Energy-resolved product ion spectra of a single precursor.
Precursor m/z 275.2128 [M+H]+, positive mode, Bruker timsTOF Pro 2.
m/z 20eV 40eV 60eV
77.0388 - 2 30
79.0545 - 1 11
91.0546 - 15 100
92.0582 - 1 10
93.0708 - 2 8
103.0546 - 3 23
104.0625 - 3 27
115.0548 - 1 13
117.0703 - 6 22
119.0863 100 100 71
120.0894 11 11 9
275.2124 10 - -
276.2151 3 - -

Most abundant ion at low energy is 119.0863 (C9H11+); at high energy it is 91.0546 (C7H7+).
Fragments	119.0863 C9H11+, 117.0703 C9H9+, 115.0548 C9H7+, 104.0625 C8H8+, 103.0546 C8H7+, 91.0546 C7H7+, 79.0545 C6H7+, 77.0388 C6H5+
Formula	C17H26N2O
Smiles	Cc1cccc(CNCC2CCC(C(N)=O)CC2)c1C
